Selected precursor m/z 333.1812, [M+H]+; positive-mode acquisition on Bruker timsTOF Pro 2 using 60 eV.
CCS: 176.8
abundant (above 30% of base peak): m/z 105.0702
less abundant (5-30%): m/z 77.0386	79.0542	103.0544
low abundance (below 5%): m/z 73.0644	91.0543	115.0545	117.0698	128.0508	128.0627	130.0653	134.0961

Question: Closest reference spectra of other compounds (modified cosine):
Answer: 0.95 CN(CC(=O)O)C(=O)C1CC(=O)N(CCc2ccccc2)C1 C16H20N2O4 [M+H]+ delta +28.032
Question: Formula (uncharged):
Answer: C18H24N2O4
Question: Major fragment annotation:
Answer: 117.0698 C9H9+, 105.0702 C8H9+, 103.0544 C8H7+, 79.0542 C6H7+, 77.0386 C6H5+
Question: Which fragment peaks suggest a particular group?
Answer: 77.0386 = phenyl
Question: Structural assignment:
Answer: COC(=O)C(C)(C)NC(=O)C1CC(=O)N(CCc2ccccc2)C1
